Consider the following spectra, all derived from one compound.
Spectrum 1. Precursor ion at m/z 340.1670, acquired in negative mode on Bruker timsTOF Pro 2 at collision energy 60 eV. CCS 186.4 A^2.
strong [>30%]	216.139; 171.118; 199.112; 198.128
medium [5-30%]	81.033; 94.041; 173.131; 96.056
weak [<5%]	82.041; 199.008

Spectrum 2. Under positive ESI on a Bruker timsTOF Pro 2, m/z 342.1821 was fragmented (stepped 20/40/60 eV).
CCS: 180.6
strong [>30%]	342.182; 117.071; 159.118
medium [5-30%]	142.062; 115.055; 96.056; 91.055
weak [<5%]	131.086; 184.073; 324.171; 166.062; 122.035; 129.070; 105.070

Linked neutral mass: 341.1743 from 340.1670 as [M-H]-, 341.1748 from 342.1821 as [M+H]+
1. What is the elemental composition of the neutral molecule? C19H23N3O3
2. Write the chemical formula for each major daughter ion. from the [M-H]- precursor, 216.139 C14H18NO-; 199.112 C14H15O-; 198.128 C14H16N-; 171.118 C13H15-; 81.033 C5H5O-
3. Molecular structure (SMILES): O=C(O)Cn1ccc(NC(=O)CC2CCC(C)(C)c3ccccc32)n1
